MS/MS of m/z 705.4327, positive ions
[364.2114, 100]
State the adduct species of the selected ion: [2M+Na]+
Determine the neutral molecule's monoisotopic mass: 341.2216
Best-fit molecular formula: C19H27N5O
Instrument: Bruker timsTOF Pro 2
CE: 40 eV
Collision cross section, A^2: 281.5
